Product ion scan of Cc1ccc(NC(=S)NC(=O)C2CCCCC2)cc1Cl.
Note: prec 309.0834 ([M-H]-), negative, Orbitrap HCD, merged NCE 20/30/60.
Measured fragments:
126.0916 100 C7H12NO-
41.9980 13 CNO-
250.0994 13
165.0216 12
309.0824 10 C15H18ClN2OS-
57.9751 9 CNS-
